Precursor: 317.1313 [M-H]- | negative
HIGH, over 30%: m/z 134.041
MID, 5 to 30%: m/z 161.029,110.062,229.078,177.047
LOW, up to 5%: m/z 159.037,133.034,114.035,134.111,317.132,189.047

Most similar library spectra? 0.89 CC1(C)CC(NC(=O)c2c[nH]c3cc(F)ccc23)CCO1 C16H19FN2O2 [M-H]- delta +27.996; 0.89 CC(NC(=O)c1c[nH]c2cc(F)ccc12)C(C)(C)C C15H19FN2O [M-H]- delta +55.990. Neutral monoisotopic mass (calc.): 318.1380. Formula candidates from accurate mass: C9H21ClF2N6O2 (+1.0 ppm), C17H19FN2O3 (+1.9 ppm), C11H20FN6O2P (+5.1 ppm), C10H22N8S2 (-7.3 ppm); 45 CHNOPSFCl formulas within 10 ppm. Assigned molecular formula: C17H19FN2O3. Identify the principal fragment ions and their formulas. 229.078 C13H10FN2O-; 161.029 C9H4FNO-; 134.041 C8H5FN-. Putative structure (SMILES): C1(CC(=O)OCC)CCCN1C(=O)c1c[nH]c2cc(F)ccc12. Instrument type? Bruker timsTOF Pro 2. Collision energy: 40 eV. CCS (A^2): 175.9.
